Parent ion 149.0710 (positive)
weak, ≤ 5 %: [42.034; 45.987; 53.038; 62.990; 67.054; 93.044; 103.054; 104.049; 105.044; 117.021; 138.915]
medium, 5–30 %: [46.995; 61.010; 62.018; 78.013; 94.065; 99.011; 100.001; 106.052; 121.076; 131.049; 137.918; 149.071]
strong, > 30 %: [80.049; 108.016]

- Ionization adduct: [M+H-H2O]+
- What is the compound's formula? C8H10N2O2
- Neutral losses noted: CO (carbon monoxide) to 121.076
- Translate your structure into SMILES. Cn1cc(C(=O)O)c(C2CC2)n1
- Which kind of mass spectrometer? Orbitrap ID-X
- Energy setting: NCE 30%
